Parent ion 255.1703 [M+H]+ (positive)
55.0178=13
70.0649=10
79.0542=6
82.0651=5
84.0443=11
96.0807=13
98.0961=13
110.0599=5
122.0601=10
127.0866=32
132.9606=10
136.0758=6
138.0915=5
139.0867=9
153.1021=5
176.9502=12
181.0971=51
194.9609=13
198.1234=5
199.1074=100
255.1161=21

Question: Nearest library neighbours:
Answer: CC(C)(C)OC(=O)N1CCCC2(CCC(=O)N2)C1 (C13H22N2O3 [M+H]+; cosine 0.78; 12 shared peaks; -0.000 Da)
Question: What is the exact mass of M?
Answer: 254.1630
Question: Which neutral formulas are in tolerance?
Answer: C13H22N2O3 (-0.1 ppm), C11H24F2N2S (+0.8 ppm), C8H23ClN6O (+3.3 ppm), C7H23N6O2P (+4.0 ppm), C10H23FN2O4 (-4.6 ppm)
Question: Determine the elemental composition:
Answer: C13H22N2O3
Question: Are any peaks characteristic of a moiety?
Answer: 70.0649 = pyrrolinium (proline/pyrrolidine immonium)
Question: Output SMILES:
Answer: CC(C)(C)OC(=O)N1CCCC2(CNC(=O)C2)C1
Question: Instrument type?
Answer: Orbitrap ID-X, MSn scans merged into one pseudo-MS2
Question: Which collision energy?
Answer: NCE 20/30/40/60 merged
